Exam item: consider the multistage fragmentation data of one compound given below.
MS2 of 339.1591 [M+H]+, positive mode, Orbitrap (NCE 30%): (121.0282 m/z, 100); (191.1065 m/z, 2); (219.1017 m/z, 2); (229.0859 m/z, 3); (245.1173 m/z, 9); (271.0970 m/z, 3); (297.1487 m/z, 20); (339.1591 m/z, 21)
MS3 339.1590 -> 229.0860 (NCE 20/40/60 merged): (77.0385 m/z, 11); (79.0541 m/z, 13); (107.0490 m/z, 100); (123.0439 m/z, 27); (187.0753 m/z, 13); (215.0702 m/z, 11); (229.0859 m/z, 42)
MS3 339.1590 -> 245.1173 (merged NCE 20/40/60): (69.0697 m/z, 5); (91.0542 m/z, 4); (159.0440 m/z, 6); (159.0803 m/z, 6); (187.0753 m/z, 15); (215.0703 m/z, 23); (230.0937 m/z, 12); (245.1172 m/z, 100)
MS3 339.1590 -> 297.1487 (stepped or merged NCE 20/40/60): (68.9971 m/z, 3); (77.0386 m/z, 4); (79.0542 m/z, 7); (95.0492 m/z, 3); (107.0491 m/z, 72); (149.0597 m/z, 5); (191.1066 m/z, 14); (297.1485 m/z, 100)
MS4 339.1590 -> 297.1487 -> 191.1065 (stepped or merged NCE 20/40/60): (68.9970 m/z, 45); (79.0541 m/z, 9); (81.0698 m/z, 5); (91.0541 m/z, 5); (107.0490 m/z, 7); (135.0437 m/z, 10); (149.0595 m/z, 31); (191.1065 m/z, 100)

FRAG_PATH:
C21H23O4+ -(C7H10O)-> C14H13O3+
C21H23O4+ -(C6H6O)-> C15H17O3+
C21H23O4+ -(C2H2O)-> C19H21O3+ -(C7H6O)-> C12H15O2+
- Suggest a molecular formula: C21H22O4
- State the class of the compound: Phenylpropanoids and polyketides > Linear 1,3-diarylpropanoids
- Biosynthetic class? Shikimates and Phenylpropanoids; Flavonoids; Chalcones
- Identified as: Licochalcone E
- Please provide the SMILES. C=C(C)C(C)c1cc(C=CC(=O)c2ccc(O)cc2)c(OC)cc1O
- Best-documented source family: Fabaceae
